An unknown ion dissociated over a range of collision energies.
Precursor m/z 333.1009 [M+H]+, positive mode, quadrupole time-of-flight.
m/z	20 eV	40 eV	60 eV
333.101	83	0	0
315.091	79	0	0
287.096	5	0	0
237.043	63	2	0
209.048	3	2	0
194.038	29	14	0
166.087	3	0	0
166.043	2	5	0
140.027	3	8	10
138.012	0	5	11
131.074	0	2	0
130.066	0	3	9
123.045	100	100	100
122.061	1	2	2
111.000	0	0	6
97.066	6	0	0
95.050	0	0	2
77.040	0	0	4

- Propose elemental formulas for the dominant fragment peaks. 315.091 C17H16ClN2O2+; 237.043 C11H10ClN2O2+; 194.038 C10H9ClNO+; 138.012 C7H5ClN+; 123.045 C7H7O2+
- What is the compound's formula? C17H17ClN2O3
- Tentative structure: Cc1cc(C)c(C(=O)NC2CCN(c3ccccc3Cl)C2=O)o1
- Name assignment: N-[1-(2-chlorophenyl)-2-oxopyrrolidin-3-yl]-3,5-dimethylfuran-2-carboxamide
